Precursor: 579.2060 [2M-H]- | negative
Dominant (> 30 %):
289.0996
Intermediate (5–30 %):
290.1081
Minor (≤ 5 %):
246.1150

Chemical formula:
C15H15FN2O3
What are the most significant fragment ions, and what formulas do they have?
289.0996 C15H14FN2O3-
MS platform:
Bruker timsTOF Pro 2
Which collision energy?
20 eV
CCS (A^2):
230.8
